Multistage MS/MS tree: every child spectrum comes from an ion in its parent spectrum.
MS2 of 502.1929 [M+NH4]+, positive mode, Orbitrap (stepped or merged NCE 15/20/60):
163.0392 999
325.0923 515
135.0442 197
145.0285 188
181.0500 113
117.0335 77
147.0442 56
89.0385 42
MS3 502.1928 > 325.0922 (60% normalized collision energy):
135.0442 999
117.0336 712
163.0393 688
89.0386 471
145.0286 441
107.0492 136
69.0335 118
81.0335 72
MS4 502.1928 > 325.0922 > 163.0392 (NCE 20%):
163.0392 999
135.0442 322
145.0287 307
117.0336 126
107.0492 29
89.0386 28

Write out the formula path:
C22H32NO12+ -(C7H15NO4)-> C15H17O8+ -(C6H10O5)-> C9H7O3+
{"formula": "C22H28O12", "smiles": "CC(COC1OC(COC(=O)C=Cc2ccc(O)c(O)c2)C(O)C(O)C1O)C1(O)COC(=O)C1"}
